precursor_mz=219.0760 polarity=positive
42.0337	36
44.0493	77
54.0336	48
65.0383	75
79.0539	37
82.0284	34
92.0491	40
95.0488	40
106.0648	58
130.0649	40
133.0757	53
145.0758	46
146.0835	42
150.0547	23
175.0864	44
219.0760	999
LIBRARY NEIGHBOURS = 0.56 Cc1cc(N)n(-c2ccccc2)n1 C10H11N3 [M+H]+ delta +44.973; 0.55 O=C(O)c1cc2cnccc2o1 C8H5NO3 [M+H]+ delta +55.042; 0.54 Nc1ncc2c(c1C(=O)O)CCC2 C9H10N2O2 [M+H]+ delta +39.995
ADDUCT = [M+H]+
CANDIDATE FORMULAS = C9H12F2N2S (-0.9 ppm), C7H14F3O2P (+1.7 ppm), C11H10N2O3 (-1.9 ppm), C6H11ClN6O (+2.0 ppm); 6 CHNOPSFCl formulas within 5 ppm
FORMULA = C11H10N2O3
SMILES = CC1=NN(c2ccc(C(=O)O)cc2)C(=O)C1
INSTRUMENT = Orbitrap ID-X
COLLISION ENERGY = NCE 20/45/60 merged
